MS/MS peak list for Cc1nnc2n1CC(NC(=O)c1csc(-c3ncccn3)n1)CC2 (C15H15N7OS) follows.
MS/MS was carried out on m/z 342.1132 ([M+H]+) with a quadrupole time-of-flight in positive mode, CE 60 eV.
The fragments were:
Ion m/z = 162.0127; 190.0092; 123.0016; 136.0877; 179.0933; 79.0295; 97.0638; 135.0018; 164.0282; 110.0716; 118.0407; 78.0340; 134.0722; 95.0606; 189.0239; 120.0561; 121.0638; 96.0557; 93.0451; 208.0187
Relative = 100; 74; 38; 33; 19; 16; 15; 9; 9; 8; 8; 7; 7; 6; 6; 3; 3; 3; 2; 2
CCS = 179.4
